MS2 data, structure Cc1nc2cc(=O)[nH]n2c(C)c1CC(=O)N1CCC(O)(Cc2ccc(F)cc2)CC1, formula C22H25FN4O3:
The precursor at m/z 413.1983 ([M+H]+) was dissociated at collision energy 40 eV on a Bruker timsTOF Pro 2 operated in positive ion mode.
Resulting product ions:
150.0716=2 [C9H9FN+]
176.0825=100
178.0979=24 [C9H12N3O+]
190.1025=2 [C12H13FN+]
192.1188=16 [C12H15FN+]
204.0772=44 [C10H10N3O2+]
206.0923=7 [C10H12N3O2+]
208.1137=7 [C12H15FNO+]
395.1877=19 [C22H24FN4O2+]
413.1990=37 [C22H26FN4O3+]
CCS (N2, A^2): 205.0
